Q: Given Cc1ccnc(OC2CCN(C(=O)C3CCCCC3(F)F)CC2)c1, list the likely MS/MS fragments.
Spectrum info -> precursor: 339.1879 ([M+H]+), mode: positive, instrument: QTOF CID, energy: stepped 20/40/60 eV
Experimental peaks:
Big peaks (30-100%) at m/z 84.0812, 110.0604, 210.1292, 230.1355.
Mid-size peaks (5-30%) at m/z 67.0549, 79.0548, 92.0499, 99.0608, 147.0621, 339.1881.
Small peaks (0-5%) at m/z 119.0671, 256.1146.
Collision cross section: 175.3
